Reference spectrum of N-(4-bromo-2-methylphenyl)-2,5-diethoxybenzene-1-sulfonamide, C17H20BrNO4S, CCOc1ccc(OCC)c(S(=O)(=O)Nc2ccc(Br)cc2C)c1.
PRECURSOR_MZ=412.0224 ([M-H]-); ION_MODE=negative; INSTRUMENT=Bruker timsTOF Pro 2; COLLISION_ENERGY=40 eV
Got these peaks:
strong (>30%): 78.918 [Br-] 123.008 210.057 271.971 289.982 353.944 [C13H9BrNO4S-] 412.023 [C17H19BrNO4S-]
medium (5-30%): 108.021 137.061 [C8H9O2-] 152.048 183.978 [C7H7BrN-] 229.055 [C10H13O4S-]
